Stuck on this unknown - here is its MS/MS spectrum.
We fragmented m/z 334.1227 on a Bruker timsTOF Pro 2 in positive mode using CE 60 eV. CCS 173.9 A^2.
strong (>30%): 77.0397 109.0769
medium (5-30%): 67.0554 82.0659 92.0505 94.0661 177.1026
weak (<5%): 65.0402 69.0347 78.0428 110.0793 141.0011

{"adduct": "[M+H]+", "neutral_mass": "333.1147", "precursor_ion": "C16H20N3O3S+", "fragments": "177.1026 C10H13N2O+, 109.0769 C6H9N2+, 82.0659 C5H8N+, 77.0397 C6H5+, 67.0554 C5H7+", "diagnostic_ions": "77.0397 = phenyl", "formula": "C16H19N3O3S", "rdbe": "9", "groups": "sulfonamide; benzene ring", "smiles": "O=S(=O)(NC1(c2noc(C3CC3)n2)CCCC1)c1ccccc1"}
